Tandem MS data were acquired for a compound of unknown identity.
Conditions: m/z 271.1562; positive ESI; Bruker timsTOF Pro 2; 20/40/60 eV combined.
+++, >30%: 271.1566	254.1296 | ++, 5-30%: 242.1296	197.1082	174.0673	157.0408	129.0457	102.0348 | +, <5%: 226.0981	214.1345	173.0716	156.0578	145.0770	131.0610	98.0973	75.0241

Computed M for [M+H]+: 271.1562 - 1.0073 = 270.1489
10 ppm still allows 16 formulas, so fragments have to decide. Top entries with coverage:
C7H20ClFN8 +2.1 ppm, 68%
C15H18N4O +3.2 ppm, 100%
C7H22N6O3S +5.6 ppm, 89%
C8H15FN10 +8.9 ppm, 62%
Fragment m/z 131.0610 (C8H7N2+) is derivable from C15H18N4O only; C7H22N6O3S lacks the atoms for it.
Assigned: C15H18N4O; ppm error +3.2; rings + double bonds 9.
Peak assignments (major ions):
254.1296 C15H16N3O+, loss of ammonia (H3N)
242.1296 C14H16N3O+, loss of CH3N
174.0673 C9H8N3O+, loss of C6H11N
157.0408 C9H5N2O+, loss of C6H14N2
129.0457 C8H5N2+, loss of C7H14N2O
Product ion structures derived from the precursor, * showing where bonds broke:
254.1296 *CCC(NC(=O)c1ccnc2ccncc12)C(*)(C)C
242.1296 *CC(NC(=O)c1ccnc2ccncc12)C(*)(C)C
174.0673 *NC(=O)c1ccnc2ccncc12
157.0408 *C(=O)c1ccnc2ccncc12
Our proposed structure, CC1(C)NCCC1NC(=O)c1ccnc2ccncc12, matches the formula C15H18N4O.
